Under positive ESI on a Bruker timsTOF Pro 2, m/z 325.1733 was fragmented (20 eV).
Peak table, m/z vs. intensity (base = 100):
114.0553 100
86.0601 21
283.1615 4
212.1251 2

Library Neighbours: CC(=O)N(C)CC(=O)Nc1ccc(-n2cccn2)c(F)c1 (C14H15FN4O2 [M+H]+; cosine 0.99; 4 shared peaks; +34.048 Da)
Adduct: [M+H]+
Neutral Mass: 324.1649
Candidate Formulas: C17H22F2N2O2 (+3.4 ppm), C11H24N4O7 (+4.7 ppm), C12H22F6N2O (+7.4 ppm), C12H25FN4O3S (+8.9 ppm); 32 CHNOPSFCl formulas within 10 ppm
Formula: C17H22F2N2O2
Precursor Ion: C17H23F2N2O2+
Rdbe: 7
Groups: amide, benzene ring, aryl fluoride
Smiles: CC(=O)N(C)CC(=O)NCC1(c2c(F)cccc2F)CCCC1
